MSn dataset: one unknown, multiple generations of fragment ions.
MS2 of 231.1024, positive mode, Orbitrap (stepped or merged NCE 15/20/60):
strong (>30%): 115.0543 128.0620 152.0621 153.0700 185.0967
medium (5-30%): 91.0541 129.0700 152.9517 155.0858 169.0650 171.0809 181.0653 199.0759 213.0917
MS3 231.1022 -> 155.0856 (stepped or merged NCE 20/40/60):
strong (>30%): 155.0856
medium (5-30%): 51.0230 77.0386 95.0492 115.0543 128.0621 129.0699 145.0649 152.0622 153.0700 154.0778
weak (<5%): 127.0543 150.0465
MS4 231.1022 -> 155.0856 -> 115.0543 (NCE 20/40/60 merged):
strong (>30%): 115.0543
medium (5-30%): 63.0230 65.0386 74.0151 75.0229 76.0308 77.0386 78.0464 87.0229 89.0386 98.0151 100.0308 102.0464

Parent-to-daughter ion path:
C14H15O3+ -(C2H4O3)-> C12H11+ -(C3H4)-> C9H7+
{"adduct": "[M+H]+", "formula": "C14H14O3", "smiles": "COC1=CC(=O)OC(C=Cc2ccccc2)C1", "name": "Kawain", "main_family": "Piperaceae"}
